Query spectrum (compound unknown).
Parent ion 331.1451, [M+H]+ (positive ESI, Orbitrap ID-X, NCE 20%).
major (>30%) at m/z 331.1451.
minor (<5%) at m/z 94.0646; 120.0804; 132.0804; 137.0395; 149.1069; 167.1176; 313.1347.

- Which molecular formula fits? C18H19FN2O3
- What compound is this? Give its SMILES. O=C(NCC(CO)Cc1cccnc1)C1Cc2cc(F)ccc2O1
